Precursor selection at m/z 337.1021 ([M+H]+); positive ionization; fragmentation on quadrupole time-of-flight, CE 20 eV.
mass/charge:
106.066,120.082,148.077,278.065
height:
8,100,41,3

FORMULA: C16H17FN2O3S
SMILES: CNC(=O)C(NS(=O)(=O)c1cc(F)ccc1C)c1ccccc1
NAME: 2-(5-fluoro-2-methylbenzenesulfonamido)-N-methyl-2-phenylacetamide
